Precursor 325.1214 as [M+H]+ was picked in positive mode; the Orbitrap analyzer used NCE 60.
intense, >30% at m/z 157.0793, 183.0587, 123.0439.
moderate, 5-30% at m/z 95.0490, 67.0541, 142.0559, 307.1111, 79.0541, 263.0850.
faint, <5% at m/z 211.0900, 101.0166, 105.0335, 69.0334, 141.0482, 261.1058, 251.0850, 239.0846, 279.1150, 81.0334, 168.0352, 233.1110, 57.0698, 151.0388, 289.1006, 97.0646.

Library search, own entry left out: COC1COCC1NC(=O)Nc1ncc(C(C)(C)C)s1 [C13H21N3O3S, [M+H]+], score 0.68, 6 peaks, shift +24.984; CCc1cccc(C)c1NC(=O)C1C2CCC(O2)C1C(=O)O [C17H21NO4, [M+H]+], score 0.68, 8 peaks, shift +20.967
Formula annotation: C15H20N2O4S
Write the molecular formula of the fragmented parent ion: C15H21N2O4S+
MS2 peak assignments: 183.0587 C8H11N2OS+, 157.0793 C7H13N2S+, 123.0439 C7H7O2+
Identify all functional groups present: carboxylic acid, amide, thiazole
Deduced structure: CC(C)(C)c1csc(NC(=O)C2C3CCC(O3)C2C(=O)O)n1
